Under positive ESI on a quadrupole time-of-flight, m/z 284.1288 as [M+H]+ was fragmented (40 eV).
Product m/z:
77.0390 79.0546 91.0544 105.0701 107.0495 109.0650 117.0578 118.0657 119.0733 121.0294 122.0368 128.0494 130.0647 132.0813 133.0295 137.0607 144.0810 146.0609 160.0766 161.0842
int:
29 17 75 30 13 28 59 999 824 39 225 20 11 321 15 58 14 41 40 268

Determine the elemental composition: C17H17NO3. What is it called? 1-(2,3-dihydro-1H-indol-1-yl)-2-(2-methoxyphenoxy)ethan-1-one. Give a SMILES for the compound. COc1ccccc1OCC(=O)N1CCc2ccccc21.
